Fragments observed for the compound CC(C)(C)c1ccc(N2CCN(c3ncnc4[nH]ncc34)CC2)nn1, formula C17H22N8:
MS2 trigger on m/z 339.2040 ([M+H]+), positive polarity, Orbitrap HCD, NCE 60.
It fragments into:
162.077 100
178.134 76
188.093 70
204.149 67
163.110 39
189.126 27
148.087 10
57.070 7
134.071 6
135.066 6
174.102 6
44.049 4
70.065 4
122.071 3
108.068 3
119.035 2
